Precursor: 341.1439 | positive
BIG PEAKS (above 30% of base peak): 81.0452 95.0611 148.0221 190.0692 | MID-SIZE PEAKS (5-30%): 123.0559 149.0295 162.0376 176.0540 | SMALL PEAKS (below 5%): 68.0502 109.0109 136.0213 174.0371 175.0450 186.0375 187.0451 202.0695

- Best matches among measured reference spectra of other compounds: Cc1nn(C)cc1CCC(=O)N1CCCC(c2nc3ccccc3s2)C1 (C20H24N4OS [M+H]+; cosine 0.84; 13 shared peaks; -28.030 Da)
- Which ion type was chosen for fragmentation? [M+H]+
- Provide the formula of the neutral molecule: C18H20N4OS
- Key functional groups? amide; benzene ring; piperidine; imidazole; thiazole
- Structure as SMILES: O=C(CCc1c[nH]cn1)N1CCCC(c2nc3ccccc3s2)C1
- Instrument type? Bruker timsTOF Pro 2
- Which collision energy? 60 eV
- CCS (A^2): 178.5
